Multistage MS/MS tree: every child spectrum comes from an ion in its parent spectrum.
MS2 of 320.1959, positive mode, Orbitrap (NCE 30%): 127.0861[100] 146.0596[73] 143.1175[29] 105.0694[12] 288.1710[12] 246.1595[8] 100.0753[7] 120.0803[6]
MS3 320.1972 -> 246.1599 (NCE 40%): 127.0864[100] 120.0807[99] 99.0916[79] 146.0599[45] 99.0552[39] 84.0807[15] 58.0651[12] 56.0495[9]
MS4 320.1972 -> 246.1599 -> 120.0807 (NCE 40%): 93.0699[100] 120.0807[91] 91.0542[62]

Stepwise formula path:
C17H26N3O3+ -(C3H6O2)-> C14H20N3O+ -(C6H10N2O)-> C8H10N+
Q: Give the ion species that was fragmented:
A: [M+H]+
Q: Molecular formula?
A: C17H25N3O3
Q: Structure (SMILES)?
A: COCc1ccccc1CNC(=O)N1CCCN(C(C)=O)CC1
